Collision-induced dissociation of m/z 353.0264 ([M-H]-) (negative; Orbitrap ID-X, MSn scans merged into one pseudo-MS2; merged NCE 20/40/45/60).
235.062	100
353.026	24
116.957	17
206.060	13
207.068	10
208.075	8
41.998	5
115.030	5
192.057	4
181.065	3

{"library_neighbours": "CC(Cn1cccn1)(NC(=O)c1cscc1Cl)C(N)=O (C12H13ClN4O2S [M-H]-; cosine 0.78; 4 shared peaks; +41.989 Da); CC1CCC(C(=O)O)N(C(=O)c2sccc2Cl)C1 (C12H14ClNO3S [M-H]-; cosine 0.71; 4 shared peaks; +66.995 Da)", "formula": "C17H11ClN4OS", "fragments": "235.062 C13H7N4O-, 208.075 C12H8N4-, 207.068 C12H7N4-, 192.057 C12H6N3-, 116.957 C4H2ClS-, 41.998 CNO-", "smiles": "O=C(Nc1ccc(-c2nc3ccncc3[nH]2)cc1)c1cc(Cl)cs1"}
